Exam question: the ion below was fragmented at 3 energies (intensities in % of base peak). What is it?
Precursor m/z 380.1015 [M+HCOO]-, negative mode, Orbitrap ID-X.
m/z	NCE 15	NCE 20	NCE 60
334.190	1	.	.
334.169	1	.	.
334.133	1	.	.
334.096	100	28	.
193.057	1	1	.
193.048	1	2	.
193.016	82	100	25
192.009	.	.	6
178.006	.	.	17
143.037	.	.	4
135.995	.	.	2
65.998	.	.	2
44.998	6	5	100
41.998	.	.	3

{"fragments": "334.096 C16H17ClN3O3-, 193.016 C9H6ClN2O-, 178.006 C9H5ClNO-", "formula": "C16H18ClN3O3", "smiles": "O=C(Nc1cc(-c2cccc(Cl)c2)on1)NC1CCC(O)CC1"}
